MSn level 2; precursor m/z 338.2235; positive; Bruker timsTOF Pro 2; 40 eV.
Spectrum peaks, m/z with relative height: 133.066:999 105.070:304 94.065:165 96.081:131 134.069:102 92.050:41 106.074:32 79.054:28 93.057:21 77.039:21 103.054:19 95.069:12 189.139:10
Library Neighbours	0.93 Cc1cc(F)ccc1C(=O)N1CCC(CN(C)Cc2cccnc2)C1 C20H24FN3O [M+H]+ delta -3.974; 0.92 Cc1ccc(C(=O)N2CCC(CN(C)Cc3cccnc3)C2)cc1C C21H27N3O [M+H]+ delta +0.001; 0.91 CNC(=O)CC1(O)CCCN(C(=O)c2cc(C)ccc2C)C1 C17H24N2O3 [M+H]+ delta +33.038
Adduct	[M+H]+
Formula	C21H27N3O
Precursor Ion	C21H28N3O+
Rdbe	10
Smiles	Cc1cccc(C)c1C(=O)NCC1CCCN(Cc2cccnc2)C1
Name	2,6-dimethyl-N-({1-[(pyridin-3-yl)methyl]piperidin-3-yl}methyl)benzamide
